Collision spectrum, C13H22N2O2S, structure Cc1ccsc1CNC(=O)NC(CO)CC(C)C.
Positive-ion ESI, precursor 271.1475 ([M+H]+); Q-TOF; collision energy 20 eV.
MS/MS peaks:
mass | Abundance | label
---: | ---: | ---:
118.1233 | 100 | C6H16NO+
111.0266 | 35 | C6H7S+
83.0863 | 7 | C6H11+
173.1290 | 3 | C8H17N2O2+
271.1485 | 2 | C13H23N2O2S+
Collision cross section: 160.7
